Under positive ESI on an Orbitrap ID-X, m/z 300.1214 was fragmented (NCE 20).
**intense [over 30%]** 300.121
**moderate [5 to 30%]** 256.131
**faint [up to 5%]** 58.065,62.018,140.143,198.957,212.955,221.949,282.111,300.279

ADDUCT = [M+Na]+
FORMULA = C15H19NO4
FRAGMENTS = 256.131 C14H19NNaO2+
CLASS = Lipids and lipid-like molecules > Prenol lipids > Terpene lactones
NAME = Pinthunamide
SMILES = CC(=CC(=O)CC12C(=O)OC3(C)CCC1CC32)C(N)=O
